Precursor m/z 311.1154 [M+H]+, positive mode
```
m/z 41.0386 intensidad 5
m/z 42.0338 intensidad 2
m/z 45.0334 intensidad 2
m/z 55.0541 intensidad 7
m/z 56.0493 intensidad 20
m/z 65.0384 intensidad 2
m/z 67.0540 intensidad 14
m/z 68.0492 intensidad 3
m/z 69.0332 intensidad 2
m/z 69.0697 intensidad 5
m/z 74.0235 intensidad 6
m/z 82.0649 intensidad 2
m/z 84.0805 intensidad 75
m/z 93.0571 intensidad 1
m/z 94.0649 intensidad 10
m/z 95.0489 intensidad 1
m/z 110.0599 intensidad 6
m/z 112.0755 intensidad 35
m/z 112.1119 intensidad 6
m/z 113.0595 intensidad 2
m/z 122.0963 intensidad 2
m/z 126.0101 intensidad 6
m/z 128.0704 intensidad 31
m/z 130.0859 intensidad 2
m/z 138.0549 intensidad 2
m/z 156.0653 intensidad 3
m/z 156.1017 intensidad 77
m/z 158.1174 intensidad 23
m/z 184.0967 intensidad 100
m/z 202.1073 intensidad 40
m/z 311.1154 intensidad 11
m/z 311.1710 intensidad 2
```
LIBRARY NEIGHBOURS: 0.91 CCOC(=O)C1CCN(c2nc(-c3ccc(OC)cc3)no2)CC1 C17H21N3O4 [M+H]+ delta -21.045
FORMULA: C15H19ClN2O3
PRECURSOR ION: C15H20ClN2O3+
FRAGMENTS: 184.0967 C9H14NO3+; 156.1017 C8H14NO2+; 84.0805 C5H10N+
DIAGNOSTIC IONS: 84.0805 = tetrahydropyridinium (piperidine type)
SMILES: CCOC(=O)C1CCN(C(=O)Nc2ccccc2Cl)CC1
INSTRUMENT: Orbitrap ID-X, MSn scans merged into one pseudo-MS2
COLLISION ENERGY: stepped or merged NCE 15/20/40/60
